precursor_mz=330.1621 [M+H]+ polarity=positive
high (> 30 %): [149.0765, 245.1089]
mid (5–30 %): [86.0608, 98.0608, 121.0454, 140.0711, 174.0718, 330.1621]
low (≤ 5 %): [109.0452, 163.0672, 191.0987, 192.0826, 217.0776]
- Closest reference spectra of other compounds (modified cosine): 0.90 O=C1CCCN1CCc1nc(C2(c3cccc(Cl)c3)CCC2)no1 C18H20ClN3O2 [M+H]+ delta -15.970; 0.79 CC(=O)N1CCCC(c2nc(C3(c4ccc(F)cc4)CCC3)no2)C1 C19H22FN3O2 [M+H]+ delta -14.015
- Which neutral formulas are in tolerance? C18H20FN3O2 (+2.6 ppm), C11H28N3O4PS (+3.1 ppm), C23H20FN (-9.6 ppm), C11H25FN3O5P (+9.8 ppm); 42 CHNOPSFCl formulas within 10 ppm
- Determine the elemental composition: C18H20FN3O2
- Lost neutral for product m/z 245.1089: C4H7NO
- Peaks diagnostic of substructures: 109.0452 = fluorobenzyl
- Canonical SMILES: C1CCC1(c1ccc(F)cc1)c1noc(CCN2CCCC2=O)n1
- Instrument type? Bruker timsTOF Pro 2
- Collision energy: 20 eV
- CCS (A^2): 175.3
